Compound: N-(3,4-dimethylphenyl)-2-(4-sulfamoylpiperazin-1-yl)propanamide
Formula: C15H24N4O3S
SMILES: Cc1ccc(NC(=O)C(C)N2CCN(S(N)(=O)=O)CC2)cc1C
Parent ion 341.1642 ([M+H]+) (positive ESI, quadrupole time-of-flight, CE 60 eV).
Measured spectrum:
Intense (30-100%)	84.081 113.108
Moderate (5-30%)	70.065 82.065 84.068 97.076 111.092 192.081
Faint (0-5%)	83.060
